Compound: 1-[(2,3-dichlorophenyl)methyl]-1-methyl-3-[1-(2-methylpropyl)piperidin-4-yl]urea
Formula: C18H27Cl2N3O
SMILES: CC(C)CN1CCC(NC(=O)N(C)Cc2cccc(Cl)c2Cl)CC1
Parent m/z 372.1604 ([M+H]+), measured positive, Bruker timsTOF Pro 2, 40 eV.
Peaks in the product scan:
above 30% of base peak: m/z 140.1440 [C9H18N+],158.9767 [C7H5Cl2+],183.1497 [C10H19N2O+]
5-30%: m/z 84.0812 [C5H10N+],98.0969 [C6H12N+],127.0872 [C6H11N2O+]
below 5%: m/z 86.0967 [C5H12N+],125.1201 [C8H15N+],138.1283 [C9H16N+],299.0704 [C14H17Cl2N2O+]
Ion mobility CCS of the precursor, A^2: 186.5
